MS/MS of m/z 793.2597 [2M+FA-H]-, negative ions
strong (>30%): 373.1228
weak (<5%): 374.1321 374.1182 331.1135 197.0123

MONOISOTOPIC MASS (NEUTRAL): 374.1300. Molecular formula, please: C19H22N2O4S. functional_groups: amide; methoxy; sulfonamide; benzene ring; pyrrolidine. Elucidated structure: COc1ccc(C2CCN(S(=O)(=O)c3ccc(NC(C)=O)cc3)C2)cc1. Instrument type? Bruker timsTOF Pro 2. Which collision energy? 60 eV. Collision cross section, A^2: 260.9.
